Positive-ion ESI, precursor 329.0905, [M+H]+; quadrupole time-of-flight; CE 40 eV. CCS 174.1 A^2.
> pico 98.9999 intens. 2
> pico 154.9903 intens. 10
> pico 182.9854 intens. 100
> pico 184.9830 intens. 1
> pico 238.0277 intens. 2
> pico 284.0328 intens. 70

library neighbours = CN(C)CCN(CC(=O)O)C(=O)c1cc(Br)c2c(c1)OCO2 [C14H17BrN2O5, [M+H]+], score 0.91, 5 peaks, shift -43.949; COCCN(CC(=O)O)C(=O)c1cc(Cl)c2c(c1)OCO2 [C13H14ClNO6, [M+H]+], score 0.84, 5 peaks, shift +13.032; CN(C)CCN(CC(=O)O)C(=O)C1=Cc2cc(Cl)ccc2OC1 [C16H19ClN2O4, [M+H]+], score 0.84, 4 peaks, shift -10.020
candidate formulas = C14H17ClN2O5 (+1.9 ppm), C12H22ClO6P (-3.1 ppm), C14H17ClF4O2 (-6.4 ppm); 82 CHNOPSFCl formulas within 10 ppm
formula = C14H17ClN2O5
smiles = CN(C)CCN(CC(=O)O)C(=O)c1cc(Cl)c2c(c1)OCO2
